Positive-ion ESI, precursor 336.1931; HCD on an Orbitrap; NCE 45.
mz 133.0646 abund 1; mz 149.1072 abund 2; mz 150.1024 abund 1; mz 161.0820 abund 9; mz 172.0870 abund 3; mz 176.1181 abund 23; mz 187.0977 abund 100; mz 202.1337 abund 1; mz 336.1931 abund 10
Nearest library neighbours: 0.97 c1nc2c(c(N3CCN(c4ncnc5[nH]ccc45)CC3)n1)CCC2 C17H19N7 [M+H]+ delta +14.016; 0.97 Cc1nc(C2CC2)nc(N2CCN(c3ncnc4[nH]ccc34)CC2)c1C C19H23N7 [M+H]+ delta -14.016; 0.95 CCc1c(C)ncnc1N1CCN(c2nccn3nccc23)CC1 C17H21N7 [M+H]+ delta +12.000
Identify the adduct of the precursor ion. [M+H]+
Possible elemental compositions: C18H21N7 (-0.1 ppm), C20H24F3N (-0.8 ppm), C15H30NO5P (-1.0 ppm), C10H25N9O2S (+1.9 ppm), C15H27F2N3OS (+4.6 ppm); 13 CHNOPSFCl formulas within 5 ppm
So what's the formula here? C18H21N7
Annotated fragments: 187.0977 C10H11N4+, 176.1181 C10H14N3+, 172.0870 C10H10N3+, 161.0820 C8H9N4+
Q: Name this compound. 4-cyclopropyl-2-methyl-6-(4-{pyrazolo[1,5-a]pyrazin-4-yl}piperazin-1-yl)pyrimidine
Tentative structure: Cc1nc(C2CC2)cc(N2CCN(c3nccn4nccc34)CC2)n1
